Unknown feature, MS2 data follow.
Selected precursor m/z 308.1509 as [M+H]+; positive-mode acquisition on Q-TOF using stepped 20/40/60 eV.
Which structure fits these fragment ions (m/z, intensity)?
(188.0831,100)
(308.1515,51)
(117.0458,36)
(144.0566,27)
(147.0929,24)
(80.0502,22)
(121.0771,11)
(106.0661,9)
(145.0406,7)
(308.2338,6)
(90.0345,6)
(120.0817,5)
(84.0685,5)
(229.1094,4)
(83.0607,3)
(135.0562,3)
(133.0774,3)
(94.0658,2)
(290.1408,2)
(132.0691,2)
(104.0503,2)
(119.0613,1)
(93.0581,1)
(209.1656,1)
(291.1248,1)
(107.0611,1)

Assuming [M+H]+, what neutral mass results? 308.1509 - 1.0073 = 307.1436 Da.
24 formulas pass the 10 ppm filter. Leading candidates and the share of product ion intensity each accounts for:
C17H17N5O +1.0 ppm, 100%
C14H18FN5O2 -2.7 ppm, 99%
C15H22N3O2P -4.4 ppm, 98%
C16H22ClN3O -4.9 ppm, 98%
C14H21N5OS -10.0 ppm, 99%
Rather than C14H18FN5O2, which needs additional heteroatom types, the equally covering C17H17N5O is selected (+1.0 ppm, RDBE 12).
Proposed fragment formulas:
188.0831 C10H10N3O+, loss of C7H8N2
147.0929 C9H11N2+, loss of C8H7N3O
144.0566 C8H6N3+, loss of C9H12N2O
121.0771 C7H9N2+, loss of C10H9N3O
117.0458 C7H5N2+, loss of C10H13N3O
106.0661 C7H8N+, loss of C10H10N4O
80.0502 C5H6N+, loss of C12H12N4O
This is 2-methyl-6-[3-(pyridin-4-yl)piperazine-1-carbonyl]pyridine-3-carbonitrile (C17H17N5O): Cc1nc(C(=O)N2CCNC(c3ccncc3)C2)ccc1C#N
